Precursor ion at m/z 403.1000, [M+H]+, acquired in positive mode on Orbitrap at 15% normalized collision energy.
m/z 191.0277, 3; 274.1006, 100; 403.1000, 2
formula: C19H19ClN4O2S
smiles: Cn1nc(-c2cccs2)cc1C(=O)N1CCCC(Oc2ccncc2Cl)C1
